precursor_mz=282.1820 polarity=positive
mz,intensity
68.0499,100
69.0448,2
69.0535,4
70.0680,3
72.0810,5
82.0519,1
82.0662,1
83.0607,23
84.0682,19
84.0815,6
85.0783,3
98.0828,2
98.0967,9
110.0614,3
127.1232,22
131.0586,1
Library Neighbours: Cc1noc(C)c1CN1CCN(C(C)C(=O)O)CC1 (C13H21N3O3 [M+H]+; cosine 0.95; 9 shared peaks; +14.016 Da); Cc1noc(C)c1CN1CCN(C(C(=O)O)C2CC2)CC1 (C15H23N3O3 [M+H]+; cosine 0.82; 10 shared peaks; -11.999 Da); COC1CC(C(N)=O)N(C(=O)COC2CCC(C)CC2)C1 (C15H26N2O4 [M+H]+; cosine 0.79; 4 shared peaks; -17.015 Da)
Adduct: [M+H]+
Neutral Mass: 281.1739
Formula: C14H23N3O3
Smiles: CCC(C(=O)O)N1CCN(Cc2c(C)noc2C)CC1
Name: 2-{4-[(3,5-dimethyl-1,2-oxazol-4-yl)methyl]piperazin-1-yl}butanoic acid
Instrument: Bruker timsTOF Pro 2
Collision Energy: 60 eV
Ccs: 166.4
